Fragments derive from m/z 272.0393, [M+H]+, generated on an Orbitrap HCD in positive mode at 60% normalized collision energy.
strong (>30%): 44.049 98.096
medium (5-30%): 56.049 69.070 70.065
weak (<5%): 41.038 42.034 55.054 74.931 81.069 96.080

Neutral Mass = 271.0320
Fragments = 98.096 C6H12N+; 69.070 C5H9+; 44.049 C2H6N+
Formula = C10H14BrN3O
Groups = secondary amine, piperidine, pyrimidine, aryl bromide
Smiles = Brc1cnc(OCC2CCCNC2)nc1
